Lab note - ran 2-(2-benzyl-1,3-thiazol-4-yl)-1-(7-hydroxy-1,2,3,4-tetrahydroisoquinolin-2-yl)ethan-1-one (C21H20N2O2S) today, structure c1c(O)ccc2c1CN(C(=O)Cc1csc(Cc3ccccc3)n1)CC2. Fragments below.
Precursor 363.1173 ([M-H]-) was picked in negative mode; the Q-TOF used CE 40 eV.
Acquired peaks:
strong (30-100%): m/z 214.0331 [C12H8NOS-]	212.0718	116.0509 [C8H6N-]
medium (5-30%): m/z 188.0538 [C11H10NS-]	184.0768	148.0770 [C9H10NO-]	146.0619 [C9H8NO-]	119.0507 [C8H7O-]
Collision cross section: 181.4
